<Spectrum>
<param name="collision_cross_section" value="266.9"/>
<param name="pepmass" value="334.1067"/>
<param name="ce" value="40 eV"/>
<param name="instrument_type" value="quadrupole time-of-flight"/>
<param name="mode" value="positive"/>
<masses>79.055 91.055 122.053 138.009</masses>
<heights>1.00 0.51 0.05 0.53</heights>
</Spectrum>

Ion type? [M+H]+. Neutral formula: C15H16ClN5O2. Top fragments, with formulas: 79.055 C6H7+. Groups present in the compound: amide, benzene ring, aryl chloride. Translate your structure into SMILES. O=C(Cn1nnc(-c2ccc(Cl)cc2)n1)NC1CC2CCC1O2. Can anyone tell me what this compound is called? 2-[5-(4-chlorophenyl)-2H-1,2,3,4-tetrazol-2-yl]-N-[(1S,2R,4R)-7-oxabicyclo[2.2.1]heptan-2-yl]acetamide.
